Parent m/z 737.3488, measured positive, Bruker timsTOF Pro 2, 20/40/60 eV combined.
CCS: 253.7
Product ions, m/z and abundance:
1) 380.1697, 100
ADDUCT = [2M+Na]+
NEUTRAL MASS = 357.1801
FORMULA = C18H23N5O3
FRAGMENTS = 380.1697 C18H23N5NaO3+
